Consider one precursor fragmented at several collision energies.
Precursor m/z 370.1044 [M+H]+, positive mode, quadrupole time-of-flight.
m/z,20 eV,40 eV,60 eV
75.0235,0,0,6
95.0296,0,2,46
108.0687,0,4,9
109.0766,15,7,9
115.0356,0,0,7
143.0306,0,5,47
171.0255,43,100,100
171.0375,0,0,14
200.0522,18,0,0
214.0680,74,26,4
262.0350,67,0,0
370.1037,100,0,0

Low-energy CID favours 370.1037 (C16H18F2N3O3S+), whereas high-energy CID favours 171.0255 (C8H5F2O2+).
{"fragments": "262.0350 C10H10F2NO3S+; 200.0522 C9H8F2NO2+; 171.0255 C8H5F2O2+; 143.0306 C7H5F2O+; 95.0296 C6H4F+", "formula": "C16H17F2N3O3S", "name": "4-[3-(difluoromethoxy)benzoyl]-3-(1-methyl-1H-pyrazol-4-yl)-1lambda4-thiomorpholin-1-one", "smiles": "Cn1cc(C2CS(=O)CCN2C(=O)c2cccc(OC(F)F)c2)cn1"}
